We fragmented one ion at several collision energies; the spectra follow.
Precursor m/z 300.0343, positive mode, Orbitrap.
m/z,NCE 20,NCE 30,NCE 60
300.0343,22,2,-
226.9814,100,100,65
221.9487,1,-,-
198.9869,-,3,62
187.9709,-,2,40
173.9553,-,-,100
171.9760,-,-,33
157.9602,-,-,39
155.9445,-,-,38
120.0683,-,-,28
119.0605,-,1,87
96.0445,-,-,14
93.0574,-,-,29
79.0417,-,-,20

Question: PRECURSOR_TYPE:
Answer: [M+H]+
Question: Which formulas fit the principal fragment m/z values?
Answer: 226.9814 C8H8BrN2O+; 198.9869 C7H8BrN2+; 157.9602 C5H5BrN+; 155.9445 C5H3BrN+; 120.0683 C7H8N2+; 119.0605 C7H7N2+
Question: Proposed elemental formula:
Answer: C11H14BrN3O2
Question: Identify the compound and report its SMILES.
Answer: CN(C)c1ncc(Br)cc1C(=O)N1CC(O)C1
